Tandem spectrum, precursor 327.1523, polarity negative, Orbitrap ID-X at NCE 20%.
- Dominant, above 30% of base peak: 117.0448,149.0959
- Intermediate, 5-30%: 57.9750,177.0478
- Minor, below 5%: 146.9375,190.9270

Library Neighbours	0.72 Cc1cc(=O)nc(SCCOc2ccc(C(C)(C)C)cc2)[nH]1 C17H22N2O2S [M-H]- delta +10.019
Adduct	[M-H]-
Neutral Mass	328.1609
Formula	C19H24N2OS
Fragments	177.0478 C9H9N2S-, 149.0959 C10H13O-, 57.9750 CNS-
Smiles	CC(C)(C)c1ccc(OCCNC(=S)Nc2ccccc2)cc1
